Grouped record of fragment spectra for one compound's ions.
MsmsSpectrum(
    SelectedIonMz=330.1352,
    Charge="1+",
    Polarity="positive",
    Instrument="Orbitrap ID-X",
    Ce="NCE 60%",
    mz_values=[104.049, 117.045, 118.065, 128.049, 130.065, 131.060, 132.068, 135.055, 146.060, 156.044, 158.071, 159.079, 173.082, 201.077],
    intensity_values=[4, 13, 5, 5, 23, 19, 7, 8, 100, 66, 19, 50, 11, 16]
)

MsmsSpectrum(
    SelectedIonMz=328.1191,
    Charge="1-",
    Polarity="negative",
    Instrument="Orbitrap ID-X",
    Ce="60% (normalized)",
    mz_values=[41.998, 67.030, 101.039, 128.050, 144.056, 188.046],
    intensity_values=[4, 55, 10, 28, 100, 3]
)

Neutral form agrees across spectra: 329.1279 from 330.1352 as [M+H]+, 329.1264 from 328.1191 as [M-H]-.
formula	C19H15N5O
fragments	from the [M+H]+ precursor, 201.077 C10H9N4O+, 159.079 C9H9N3+, 158.071 C9H8N3+, 156.044 C10H6NO+, 130.065 C9H8N+
smiles	O=C(NCc1ccnc(-n2ccnc2)c1)c1cncc2ccccc12
